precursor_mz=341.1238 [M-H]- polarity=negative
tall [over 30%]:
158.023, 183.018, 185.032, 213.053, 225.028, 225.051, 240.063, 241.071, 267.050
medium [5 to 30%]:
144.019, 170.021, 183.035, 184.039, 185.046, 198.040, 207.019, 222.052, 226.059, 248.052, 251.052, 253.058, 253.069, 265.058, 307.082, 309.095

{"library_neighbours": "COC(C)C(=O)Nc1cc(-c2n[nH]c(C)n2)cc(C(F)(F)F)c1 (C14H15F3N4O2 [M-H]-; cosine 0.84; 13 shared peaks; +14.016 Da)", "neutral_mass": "342.1304", "formula": "C15H17F3N4O2", "fragments": "267.050 C11H6F3N4O-; 241.071 C10H8F3N4-; 158.023 C7H3F3N-", "rdbe": "8", "smiles": "COC(C)(C)C(=O)Nc1cc(-c2n[nH]c(C)n2)cc(C(F)(F)F)c1", "instrument": "Bruker timsTOF Pro 2", "collision_energy": "60 eV", "ccs": "187.7"}
